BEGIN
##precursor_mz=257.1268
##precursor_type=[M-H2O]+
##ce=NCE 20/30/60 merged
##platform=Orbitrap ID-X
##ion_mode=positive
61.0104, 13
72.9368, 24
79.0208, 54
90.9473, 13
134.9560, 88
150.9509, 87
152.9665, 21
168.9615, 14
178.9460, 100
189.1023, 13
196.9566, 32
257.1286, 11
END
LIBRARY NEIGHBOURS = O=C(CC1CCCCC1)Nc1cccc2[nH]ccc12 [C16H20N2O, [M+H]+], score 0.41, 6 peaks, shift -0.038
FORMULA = C13H17N5O2
SMILES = COc1ccc2nnc(CCC(=O)N3CCCC3)n2n1
